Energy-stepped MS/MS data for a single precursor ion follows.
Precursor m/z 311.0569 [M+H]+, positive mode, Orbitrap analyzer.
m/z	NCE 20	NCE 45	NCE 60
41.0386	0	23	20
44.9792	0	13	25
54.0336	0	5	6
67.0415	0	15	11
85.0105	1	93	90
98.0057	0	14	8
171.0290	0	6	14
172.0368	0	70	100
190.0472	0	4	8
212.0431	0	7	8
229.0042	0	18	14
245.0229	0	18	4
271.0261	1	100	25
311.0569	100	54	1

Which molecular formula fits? C13H9F3N4S. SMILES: FC(F)(F)c1cccc(-c2nnc3sc(C4CC4)nn23)c1.
